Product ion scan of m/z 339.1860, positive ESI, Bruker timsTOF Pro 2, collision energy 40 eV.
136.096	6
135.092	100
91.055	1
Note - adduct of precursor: [M+H]+. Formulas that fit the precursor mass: C24H22N2 (+1.3 ppm), C16H26N4O2S (+3.2 ppm), C13H24F2N4O4 (+6.4 ppm), C15H25F3N2O3 (-8.9 ppm); 34 CHNOPSFCl formulas within 10 ppm. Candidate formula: C16H26N4O2S. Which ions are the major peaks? 135.092 C8H11N2+. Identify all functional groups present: tertiary amine; sulfonamide; pyrazole. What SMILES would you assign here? O=S(=O)(C1CC1)N1CCCN(Cc2cc3n(n2)CCCC3)CC1. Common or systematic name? 1-(cyclopropanesulfonyl)-4-({4H,5H,6H,7H-pyrazolo[1,5-a]pyridin-2-yl}methyl)-1,4-diazepane.
